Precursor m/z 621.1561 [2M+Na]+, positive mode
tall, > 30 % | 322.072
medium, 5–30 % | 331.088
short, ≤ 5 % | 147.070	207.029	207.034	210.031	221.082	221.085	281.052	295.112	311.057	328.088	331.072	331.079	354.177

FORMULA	C13H17NO5S
SMILES	COCC1(S(=O)(=O)Nc2cc(C)cc(C(=O)O)c2)CC1
INSTRUMENT	Bruker timsTOF Pro 2
COLLISION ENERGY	40 eV
CCS	234.4
